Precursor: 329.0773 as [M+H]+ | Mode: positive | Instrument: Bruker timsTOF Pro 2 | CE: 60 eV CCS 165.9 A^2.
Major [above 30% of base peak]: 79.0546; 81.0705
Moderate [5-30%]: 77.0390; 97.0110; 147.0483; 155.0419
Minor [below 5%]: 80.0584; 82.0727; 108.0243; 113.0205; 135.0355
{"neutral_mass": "328.0693", "precursor_ion": "C14H15F2N2O3S+", "fragments": "155.0419 C7H5F2N2+; 147.0483 C6H11O2S+; 135.0355 C7H4FN2+; 81.0705 C6H9+; 77.0390 C6H5+", "diagnostic_ions": "77.0390 = phenyl", "formula": "C14H14F2N2O3S", "rdbe": "8", "groups": "sulfone, benzene ring, aryl fluoride", "smiles": "O=S1(=O)CCCC(Cc2nc(-c3ccc(F)cc3F)no2)C1", "name": "3-{[3-(2,4-difluorophenyl)-1,2,4-oxadiazol-5-yl]methyl}-1lambda6-thiane-1,1-dione"}
